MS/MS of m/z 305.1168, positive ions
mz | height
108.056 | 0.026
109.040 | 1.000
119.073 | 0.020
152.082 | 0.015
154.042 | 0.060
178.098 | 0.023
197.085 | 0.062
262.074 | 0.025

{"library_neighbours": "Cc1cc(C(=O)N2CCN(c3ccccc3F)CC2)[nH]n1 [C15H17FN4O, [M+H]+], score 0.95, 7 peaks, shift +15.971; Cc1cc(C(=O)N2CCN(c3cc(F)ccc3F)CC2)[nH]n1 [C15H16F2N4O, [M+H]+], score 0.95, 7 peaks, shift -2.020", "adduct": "[M+H]+", "neutral_mass": "304.1091", "formula": "C15H17ClN4O", "smiles": "Cc1cc(C(=O)N2CCN(c3cccc(Cl)c3)CC2)[nH]n1", "name": "1-(3-chlorophenyl)-4-(3-methyl-1H-pyrazole-5-carbonyl)piperazine", "instrument": "Bruker timsTOF Pro 2", "collision_energy": "40 eV", "ccs": "175.6"}
